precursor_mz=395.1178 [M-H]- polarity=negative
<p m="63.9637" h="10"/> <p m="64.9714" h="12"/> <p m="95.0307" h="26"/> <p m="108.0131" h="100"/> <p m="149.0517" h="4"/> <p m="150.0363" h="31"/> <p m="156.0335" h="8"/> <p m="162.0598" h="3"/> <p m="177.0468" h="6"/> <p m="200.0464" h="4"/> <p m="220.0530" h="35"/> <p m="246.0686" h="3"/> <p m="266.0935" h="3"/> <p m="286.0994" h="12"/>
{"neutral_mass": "396.1268", "candidate_formulas": "C10H25ClN4O10 (-2.1 ppm), C17H21FN4O4S (-4.2 ppm), C12H25FO13 (-7.2 ppm), C13H28F3N2O2PS2 (-7.9 ppm); 168 CHNOPSFCl formulas within 10 ppm", "formula": "C17H21FN4O4S", "rdbe": "9", "groups": "amide; sulfonamide; benzene ring; piperidine; pyrazole; aryl fluoride", "smiles": "O=S(=O)(C1CCCN(C(=O)c2nn(-c3ccccc3F)cc2O)C1)N(C)C", "name": "1-[1-(2-fluorophenyl)-4-hydroxy-1H-pyrazole-3-carbonyl]-N,N-dimethylpiperidine-3-sulfonamide", "instrument": "Bruker timsTOF Pro 2", "collision_energy": "40 eV", "ccs": "191.1"}
